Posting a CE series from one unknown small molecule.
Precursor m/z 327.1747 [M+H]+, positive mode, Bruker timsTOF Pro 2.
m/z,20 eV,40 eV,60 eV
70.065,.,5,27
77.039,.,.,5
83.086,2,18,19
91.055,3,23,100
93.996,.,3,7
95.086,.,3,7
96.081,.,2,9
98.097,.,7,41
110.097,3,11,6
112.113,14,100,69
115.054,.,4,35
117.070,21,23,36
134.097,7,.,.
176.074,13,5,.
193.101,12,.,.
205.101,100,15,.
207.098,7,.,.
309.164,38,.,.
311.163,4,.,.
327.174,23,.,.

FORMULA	C16H26N2O3S
SMILES	CC1CC(C)CN(S(=O)(=O)NCC(O)Cc2ccccc2)C1
